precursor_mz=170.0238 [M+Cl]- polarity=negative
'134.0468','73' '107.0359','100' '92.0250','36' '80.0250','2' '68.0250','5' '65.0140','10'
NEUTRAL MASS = 135.0545
FORMULA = C5H5N5
FRAGMENTS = 134.0468 C5H4N5-
NEUTRAL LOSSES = ClH (hydrogen chloride) to 134.0468
DIAGNOSTIC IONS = 134.0468 = deprotonated adenine
NP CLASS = Alkaloids > Pseudoalkaloids
GROUPS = imidazole, pyrimidine
SMILES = Nc1ncnc2nc[nH]c12
NAME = adenine
REPORTED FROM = Homo sapiens, Escherichia coli and 5 more
INSTRUMENT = Orbitrap ID-X
COLLISION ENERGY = NCE 60
